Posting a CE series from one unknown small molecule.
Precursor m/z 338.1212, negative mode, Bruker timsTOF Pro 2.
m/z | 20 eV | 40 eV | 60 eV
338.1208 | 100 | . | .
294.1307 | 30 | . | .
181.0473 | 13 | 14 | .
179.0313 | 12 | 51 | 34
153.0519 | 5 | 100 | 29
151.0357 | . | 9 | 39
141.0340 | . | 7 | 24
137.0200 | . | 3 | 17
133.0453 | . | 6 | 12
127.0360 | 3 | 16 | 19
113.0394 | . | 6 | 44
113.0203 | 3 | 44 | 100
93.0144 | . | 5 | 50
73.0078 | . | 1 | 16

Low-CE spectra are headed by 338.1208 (C17H18F2NO4-); high-CE spectra are headed by 113.0203 (C6H3F2-).
Which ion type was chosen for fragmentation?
[M-H]-
Formula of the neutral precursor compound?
C17H19F2NO4
Molecular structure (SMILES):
OC(=O)CN(C(=O)C1CC1c1ccc(F)c(F)c1)C1CCOCC1
Which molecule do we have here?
2-{1-[2-(3,4-difluorophenyl)cyclopropyl]-N-(oxan-4-yl)formamido}acetic acid
